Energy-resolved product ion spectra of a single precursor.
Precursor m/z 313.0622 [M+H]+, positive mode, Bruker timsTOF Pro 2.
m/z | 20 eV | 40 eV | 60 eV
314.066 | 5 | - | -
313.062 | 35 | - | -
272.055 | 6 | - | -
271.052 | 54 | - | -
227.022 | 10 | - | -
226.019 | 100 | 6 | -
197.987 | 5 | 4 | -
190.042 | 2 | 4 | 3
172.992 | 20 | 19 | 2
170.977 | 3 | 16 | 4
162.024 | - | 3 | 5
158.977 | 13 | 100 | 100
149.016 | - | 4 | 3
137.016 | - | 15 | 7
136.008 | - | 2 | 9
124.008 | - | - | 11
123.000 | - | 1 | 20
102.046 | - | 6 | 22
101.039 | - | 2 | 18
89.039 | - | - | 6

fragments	271.052 C11H13Cl2N4+; 172.992 C8H7Cl2+; 170.977 C8H5Cl2+; 158.977 C7H5Cl2+; 137.016 C8H6Cl+; 124.008 C7H5Cl+; 123.000 C7H4Cl+; 102.046 C8H6+
formula	C13H14Cl2N4O
name	N-({1-[2-(2,5-dichlorophenyl)ethyl]-1H-1,2,3-triazol-4-yl}methyl)acetamide
smiles	CC(=O)NCc1cn(CCc2cc(Cl)ccc2Cl)nn1
